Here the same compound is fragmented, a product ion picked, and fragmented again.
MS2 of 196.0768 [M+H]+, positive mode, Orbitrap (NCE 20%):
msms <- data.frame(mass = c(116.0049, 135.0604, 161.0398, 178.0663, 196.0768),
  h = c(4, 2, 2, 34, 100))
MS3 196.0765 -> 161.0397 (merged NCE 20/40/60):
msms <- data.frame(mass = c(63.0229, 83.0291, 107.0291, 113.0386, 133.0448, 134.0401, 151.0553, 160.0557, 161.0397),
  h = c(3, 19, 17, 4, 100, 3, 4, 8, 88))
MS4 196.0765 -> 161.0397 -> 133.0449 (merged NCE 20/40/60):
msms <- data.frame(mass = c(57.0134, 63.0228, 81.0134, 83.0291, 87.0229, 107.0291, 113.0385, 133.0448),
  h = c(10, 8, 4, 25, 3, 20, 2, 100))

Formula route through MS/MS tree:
C10H11FNO2+ -(H5NO)-> C10H6FO+ -(CO)-> C9H6F+
{"formula": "C10H10FNO2", "smiles": "O=C(O)c1ccc(F)c2c1CNCC2"}
